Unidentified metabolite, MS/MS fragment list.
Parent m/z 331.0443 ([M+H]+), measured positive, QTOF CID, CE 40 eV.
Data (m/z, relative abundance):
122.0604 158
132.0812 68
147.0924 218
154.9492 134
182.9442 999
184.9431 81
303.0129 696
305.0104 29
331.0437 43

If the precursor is [M+H]+, then M = 331.0443 - 1.0073 = 330.0370 Da.
The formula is C16H15BrN2O (+0.8 ppm, RDBE 10).
Subformula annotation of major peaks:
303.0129 C14H12BrN2O+, loss of ethylene (C2H4)
182.9442 C7H4BrO+, loss of C9H12N2
154.9492 C6H4Br+, loss of C10H12N2O
147.0924 C9H11N2+, loss of C7H5BrO
132.0812 C9H10N+, loss of C7H6BrNO
122.0604 C7H8NO+, loss of C9H8BrN
Matched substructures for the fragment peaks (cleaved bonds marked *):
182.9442 *C(=O)c1ccccc1Br
154.9492 *c1ccccc1Br
147.0924 *Nc1ccc2c(c1)CCCN2
132.0812 *c1ccc2c(c1)CCCN2
Annotated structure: 2-bromo-N-(1,2,3,4-tetrahydroquinolin-6-yl)benzamide (C16H15BrN2O), O=C(Nc1ccc2c(c1)CCCN2)c1ccccc1Br
